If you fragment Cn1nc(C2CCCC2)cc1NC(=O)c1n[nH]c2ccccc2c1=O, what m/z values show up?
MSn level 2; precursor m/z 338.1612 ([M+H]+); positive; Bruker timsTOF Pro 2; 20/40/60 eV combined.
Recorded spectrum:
89.0393  0.03; 90.0343  0.10; 98.0718  0.11; 117.0452  0.07; 124.0511  0.08; 145.0402  0.37; 147.0558  0.04; 159.0560  0.03; 166.1345  0.23; 173.0352  0.19; 192.1138  0.11; 320.1512  0.03; 338.1619  1.00
CCS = 185.8
